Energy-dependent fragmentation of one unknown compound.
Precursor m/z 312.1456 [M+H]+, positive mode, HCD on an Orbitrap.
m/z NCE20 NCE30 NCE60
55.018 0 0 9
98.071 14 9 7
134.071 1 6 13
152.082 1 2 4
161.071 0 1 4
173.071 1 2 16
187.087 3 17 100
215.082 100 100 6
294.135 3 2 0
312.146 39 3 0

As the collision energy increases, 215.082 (C12H11N2O2+) gives way to 187.087 (C11H11N2O+) as the dominant ion.
1. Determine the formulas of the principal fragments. 215.082 C12H11N2O2+; 187.087 C11H11N2O+; 173.071 C10H9N2O+; 134.071 C7H8N3+; 98.071 C4H8N3+
2. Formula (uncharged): C16H17N5O2
3. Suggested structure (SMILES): c1(NC(=O)CCCc2nc(=O)c3ccccc3[nH]2)cnn(C)c1
